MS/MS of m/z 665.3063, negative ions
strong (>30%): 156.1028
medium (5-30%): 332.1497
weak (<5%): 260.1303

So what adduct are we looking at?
[2M-H]-
Provide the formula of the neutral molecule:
C18H23NO5
Parent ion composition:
C36H45N2O10-
Fragmentation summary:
332.1497 C18H22NO5-; 156.1028 C8H14NO2-
What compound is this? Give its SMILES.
O=C(O)CCC1CCCN(C(=O)Cc2ccc3c(c2)OCCO3)C1
Known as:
3-{1-[2-(2,3-dihydro-1,4-benzodioxin-6-yl)acetyl]piperidin-3-yl}propanoic acid
Instrument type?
Bruker timsTOF Pro 2
Collision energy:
60 eV
CCS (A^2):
248.8
